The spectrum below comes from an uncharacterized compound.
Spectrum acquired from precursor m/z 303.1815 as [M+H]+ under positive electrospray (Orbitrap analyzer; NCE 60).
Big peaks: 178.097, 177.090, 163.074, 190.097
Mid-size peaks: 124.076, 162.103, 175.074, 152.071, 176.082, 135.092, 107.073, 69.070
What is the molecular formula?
C16H22N4O2
Structural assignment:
Cc1cc(C)c2c(OCC(=O)N3CCC3(C)C)nn(C)c2n1
